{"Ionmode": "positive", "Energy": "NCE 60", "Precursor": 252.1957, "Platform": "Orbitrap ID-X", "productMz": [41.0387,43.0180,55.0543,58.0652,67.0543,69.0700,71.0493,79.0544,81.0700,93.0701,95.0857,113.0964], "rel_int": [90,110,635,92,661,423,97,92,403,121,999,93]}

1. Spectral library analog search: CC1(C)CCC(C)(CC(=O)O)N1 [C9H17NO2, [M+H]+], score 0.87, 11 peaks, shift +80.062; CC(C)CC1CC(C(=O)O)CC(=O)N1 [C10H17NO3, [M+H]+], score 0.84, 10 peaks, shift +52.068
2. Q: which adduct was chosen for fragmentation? [M+H-H2O]+
3. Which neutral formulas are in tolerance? C15H27NO3 (-0.4 ppm)
4. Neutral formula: C15H27NO3
5. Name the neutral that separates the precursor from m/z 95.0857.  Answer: C8H15NO2
6. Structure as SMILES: CC(NC(=O)CC1(O)CCCCC1)C1CCOCC1
